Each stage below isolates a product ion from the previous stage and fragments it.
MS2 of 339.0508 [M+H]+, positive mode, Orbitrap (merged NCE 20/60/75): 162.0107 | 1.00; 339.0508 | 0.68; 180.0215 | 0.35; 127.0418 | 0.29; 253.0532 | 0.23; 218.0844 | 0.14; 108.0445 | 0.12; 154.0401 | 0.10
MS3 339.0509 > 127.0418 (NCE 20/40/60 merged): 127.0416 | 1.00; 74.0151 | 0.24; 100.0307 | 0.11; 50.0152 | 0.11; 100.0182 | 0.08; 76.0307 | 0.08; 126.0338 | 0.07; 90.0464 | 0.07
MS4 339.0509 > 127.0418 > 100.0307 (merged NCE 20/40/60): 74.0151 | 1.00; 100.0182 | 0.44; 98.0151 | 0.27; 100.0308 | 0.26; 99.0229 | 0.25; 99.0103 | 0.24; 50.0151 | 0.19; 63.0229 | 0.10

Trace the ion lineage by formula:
C16H11ClF3N2O+ -(C7H6ClF3NO)-> C9H5N+ -(CHN)-> C8H4+
FORMULA	C16H10ClF3N2O
CLASS	Aminoquinolines and derivatives
SMILES	FC(F)(F)Oc1ccc(Nc2ccc3cccc(Cl)c3n2)cc1
